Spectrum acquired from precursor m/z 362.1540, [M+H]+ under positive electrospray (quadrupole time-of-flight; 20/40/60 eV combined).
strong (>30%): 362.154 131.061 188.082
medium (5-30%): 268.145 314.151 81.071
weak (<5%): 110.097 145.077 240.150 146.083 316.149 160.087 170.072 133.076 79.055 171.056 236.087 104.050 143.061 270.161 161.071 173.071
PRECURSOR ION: C18H24N3O3S+
FORMULA: C18H23N3O3S
RDBE: 9
GROUPS: carboxylic acid; amide; thioether; benzene ring; imidazole
NAME: 1-(2-{2-[(methylsulfanyl)methyl]-1H-1,3-benzodiazol-1-yl}acetamido)cyclohexane-1-carboxylic acid
SMILES: CSCc1nc2ccccc2n1CC(=O)NC1(C(=O)O)CCCCC1
